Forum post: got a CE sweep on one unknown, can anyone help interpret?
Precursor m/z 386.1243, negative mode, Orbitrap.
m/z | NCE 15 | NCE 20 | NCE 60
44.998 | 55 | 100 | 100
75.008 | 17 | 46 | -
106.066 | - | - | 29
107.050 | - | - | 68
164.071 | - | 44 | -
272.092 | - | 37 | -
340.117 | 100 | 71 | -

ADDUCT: [M+HCOO]-
FRAGMENTS: 340.117 C19H18NO5-, 272.092 C15H14NO4-, 107.050 C7H7O-, 106.066 C7H8N-
FORMULA: C19H19NO5
SMILES: Cc1ccccc1OCC(=O)NCC(O)(c1ccoc1)c1ccco1
